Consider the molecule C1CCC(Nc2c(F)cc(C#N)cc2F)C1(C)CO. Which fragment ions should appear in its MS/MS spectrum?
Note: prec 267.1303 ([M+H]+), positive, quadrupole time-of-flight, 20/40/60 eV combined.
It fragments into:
s, > 30 %: 95.086 [C7H11+]; 155.042 [C7H5F2N2+] | m, 5–30 %: 67.055 [C5H7+]; 93.071 | w, ≤ 5 %: 77.039; 91.055; 108.025 [C6H3FN+]; 128.031 [C6H4F2N+]; 135.036; 249.121 [C14H15F2N2+]
